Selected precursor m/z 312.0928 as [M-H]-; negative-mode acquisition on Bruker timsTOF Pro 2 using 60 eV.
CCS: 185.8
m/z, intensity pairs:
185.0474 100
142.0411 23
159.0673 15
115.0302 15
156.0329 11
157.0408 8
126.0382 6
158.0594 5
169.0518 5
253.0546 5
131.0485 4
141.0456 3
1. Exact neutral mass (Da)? 313.0997
2. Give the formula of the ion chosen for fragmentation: C15H14N5OS-
3. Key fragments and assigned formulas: 185.0474 C9H5N4O-; 159.0673 C8H7N4-; 142.0411 C8H4N3-
4. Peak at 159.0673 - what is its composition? C8H7N4-
5. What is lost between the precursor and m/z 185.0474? C6H9NS
6. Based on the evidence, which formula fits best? C15H15N5OS
7. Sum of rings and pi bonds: 11
8. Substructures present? amide, benzene ring, thiazole
9. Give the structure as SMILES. CC(C)c1nc(C(=O)Nc2cccc(-c3nnc[nH]3)c2)cs1
10. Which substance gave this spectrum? 2-(propan-2-yl)-N-[3-(4H-1,2,4-triazol-3-yl)phenyl]-1,3-thiazole-4-carboxamide
